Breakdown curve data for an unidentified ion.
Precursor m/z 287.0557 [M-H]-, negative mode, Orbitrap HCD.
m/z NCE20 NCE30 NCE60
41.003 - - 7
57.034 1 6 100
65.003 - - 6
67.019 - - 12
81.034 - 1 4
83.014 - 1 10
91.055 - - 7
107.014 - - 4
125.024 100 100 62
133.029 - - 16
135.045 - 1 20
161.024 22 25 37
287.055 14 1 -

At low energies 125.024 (C6H5O3-) dominates the spectrum; 57.034 (C3H5O-) does so at high energies.
MolecularFormula: C15H12O6. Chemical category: Flavonoids / Flavans. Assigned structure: O=C1CC(c2c(O)cccc2O)Oc2cc(O)cc(O)c21. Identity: 4H-1-Benzopyran-4-one, 2-(2,6-dihydroxyphenyl)-2,3-dihydro-5,7-dihydroxy-, (2S)-.
